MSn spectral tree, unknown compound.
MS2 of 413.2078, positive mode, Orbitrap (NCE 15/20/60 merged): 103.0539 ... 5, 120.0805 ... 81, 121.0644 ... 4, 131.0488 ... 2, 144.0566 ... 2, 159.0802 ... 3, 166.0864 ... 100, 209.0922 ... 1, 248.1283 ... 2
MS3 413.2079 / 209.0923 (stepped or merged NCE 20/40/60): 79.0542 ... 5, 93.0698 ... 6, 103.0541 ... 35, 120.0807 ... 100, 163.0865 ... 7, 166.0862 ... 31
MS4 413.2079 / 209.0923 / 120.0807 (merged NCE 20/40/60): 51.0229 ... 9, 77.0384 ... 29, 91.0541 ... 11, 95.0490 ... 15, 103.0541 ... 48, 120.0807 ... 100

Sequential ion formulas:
C23H29N2O5+, minus C13H16O2 gives C10H13N2O3+, minus C2H3NO3 gives C8H10N+
- Adduct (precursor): [M+H]+
- Anyone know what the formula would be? C23H28N2O5
- Proposed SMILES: COc1ccc(C2(CNC(=O)NC(Cc3ccccc3)C(=O)O)CCOCC2)cc1
